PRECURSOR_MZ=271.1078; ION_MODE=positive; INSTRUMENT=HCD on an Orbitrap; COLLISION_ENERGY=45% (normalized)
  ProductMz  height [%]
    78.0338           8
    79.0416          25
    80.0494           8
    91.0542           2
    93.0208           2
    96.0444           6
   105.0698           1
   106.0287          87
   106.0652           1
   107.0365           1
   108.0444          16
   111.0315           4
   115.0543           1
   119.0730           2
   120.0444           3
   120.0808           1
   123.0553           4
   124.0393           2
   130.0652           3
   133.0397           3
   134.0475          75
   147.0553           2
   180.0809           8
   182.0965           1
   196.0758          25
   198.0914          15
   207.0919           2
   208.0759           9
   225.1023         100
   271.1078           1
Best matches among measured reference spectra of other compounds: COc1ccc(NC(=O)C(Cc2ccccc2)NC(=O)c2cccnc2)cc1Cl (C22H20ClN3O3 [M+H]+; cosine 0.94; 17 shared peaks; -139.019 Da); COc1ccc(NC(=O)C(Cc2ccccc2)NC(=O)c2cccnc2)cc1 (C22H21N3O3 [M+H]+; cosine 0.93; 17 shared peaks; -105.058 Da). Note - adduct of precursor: [M+H]+. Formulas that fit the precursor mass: C15H14N2O3 (+0.3 ppm), C8H14N8OS (-2.2 ppm), C12H18ClF3O (+2.6 ppm), C7H18N4O5S (+2.7 ppm), C9H20Cl2N4O (-3.3 ppm); 13 CHNOPSFCl formulas within 5 ppm. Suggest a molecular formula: C15H14N2O3. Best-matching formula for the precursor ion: C15H15N2O3+. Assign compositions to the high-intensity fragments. 225.1023 C14H13N2O+; 134.0475 C7H6N2O+; 106.0287 C6H4NO+. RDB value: 10. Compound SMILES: O=C(NC(Cc1ccccc1)C(=O)O)c1cccnc1.
